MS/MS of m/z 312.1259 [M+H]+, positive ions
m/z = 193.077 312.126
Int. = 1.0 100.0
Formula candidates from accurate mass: C18H18ClN3 (-1.0 ppm), C12H19F2NO6 (+1.9 ppm), C16H22FNS2 (+2.7 ppm), C14H19FN3O2P (-4.1 ppm); 16 CHNOPSFCl formulas within 5 ppm. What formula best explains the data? C18H18ClN3. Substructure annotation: nitrile, benzene ring, pyridine, aryl chloride. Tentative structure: CCC1CCc2nc(N)c(C#N)c(-c3ccccc3Cl)c2C1. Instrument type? Orbitrap ID-X. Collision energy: NCE 20%.
